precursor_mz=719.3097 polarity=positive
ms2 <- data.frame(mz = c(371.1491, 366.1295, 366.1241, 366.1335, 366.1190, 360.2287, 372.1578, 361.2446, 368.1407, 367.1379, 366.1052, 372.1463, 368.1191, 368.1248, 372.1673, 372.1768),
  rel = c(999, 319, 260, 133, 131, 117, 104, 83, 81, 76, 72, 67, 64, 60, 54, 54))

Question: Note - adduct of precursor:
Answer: [2M+Na]+
Question: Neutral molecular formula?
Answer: C20H20N4O2
Question: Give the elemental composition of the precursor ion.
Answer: C40H40N8NaO4+
Question: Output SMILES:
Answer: Cc1nnc(-c2ccc(C(=O)N3CCOCC3c3ccccc3)cc2)[nH]1
Question: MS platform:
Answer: Bruker timsTOF Pro 2
Question: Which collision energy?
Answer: 40 eV
